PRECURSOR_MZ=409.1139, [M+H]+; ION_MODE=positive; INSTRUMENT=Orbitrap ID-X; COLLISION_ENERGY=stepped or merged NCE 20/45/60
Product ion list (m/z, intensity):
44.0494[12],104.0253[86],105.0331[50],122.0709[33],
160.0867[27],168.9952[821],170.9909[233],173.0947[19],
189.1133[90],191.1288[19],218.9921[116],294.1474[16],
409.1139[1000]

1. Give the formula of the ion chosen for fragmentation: C18H19F2N4O3S+
2. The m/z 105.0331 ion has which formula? C7H5O+
3. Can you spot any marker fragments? 105.0331 = benzoyl
4. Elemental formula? C18H18F2N4O3S
5. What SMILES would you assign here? O=C(c1ccccc1S(=O)(=O)C(F)F)N1CC2CN(c3cnccn3)CC2C1
